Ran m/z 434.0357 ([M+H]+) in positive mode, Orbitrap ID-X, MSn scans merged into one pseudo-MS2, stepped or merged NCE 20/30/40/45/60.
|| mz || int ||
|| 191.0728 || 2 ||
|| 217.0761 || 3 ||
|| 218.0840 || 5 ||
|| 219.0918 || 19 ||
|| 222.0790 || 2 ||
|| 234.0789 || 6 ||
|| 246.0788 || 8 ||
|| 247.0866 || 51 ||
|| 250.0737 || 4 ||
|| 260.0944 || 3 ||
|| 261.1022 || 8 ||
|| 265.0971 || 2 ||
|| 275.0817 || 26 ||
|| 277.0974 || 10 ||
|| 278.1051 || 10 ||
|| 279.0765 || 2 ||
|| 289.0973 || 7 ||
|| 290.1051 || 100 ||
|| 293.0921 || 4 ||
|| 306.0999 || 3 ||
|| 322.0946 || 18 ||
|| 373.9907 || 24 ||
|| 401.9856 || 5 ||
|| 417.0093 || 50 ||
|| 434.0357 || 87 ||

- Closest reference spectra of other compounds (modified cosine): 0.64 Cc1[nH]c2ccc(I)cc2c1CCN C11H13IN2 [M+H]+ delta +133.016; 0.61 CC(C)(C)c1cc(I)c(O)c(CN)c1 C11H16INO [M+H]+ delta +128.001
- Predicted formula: C18H16IN3O2
- SMILES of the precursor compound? COc1cccc(Nc2c(C(N)=O)cnc3c(C)cc(I)cc23)c1
